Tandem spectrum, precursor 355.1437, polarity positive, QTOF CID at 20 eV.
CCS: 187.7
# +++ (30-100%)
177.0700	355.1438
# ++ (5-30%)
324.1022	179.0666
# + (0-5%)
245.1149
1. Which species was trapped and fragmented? [M+H]+
2. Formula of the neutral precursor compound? C15H22N4O4S
3. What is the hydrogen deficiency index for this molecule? 7
4. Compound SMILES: c1(C(=O)NC)cccc(NC(=O)CN2CCN(S(C)(=O)=O)CC2)c1
5. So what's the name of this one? 3-[2-(4-methanesulfonylpiperazin-1-yl)acetamido]-N-methylbenzamide
